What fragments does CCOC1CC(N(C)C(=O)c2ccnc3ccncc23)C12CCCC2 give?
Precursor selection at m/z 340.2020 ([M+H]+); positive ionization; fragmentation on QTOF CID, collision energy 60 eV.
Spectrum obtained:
5-30% | 79.0542 [C6H7+]; 102.0341; 103.0417 [C7H5N+]; 128.0498; 129.0450 [C8H5N2+]; 130.0528 [C8H6N2+]; 131.0604 [C8H7N2+]; 145.0761; 159.0555 [C9H7N2O+]; 173.0713; 183.0549 [C11H7N2O+]
above 30% of base peak | 155.0608
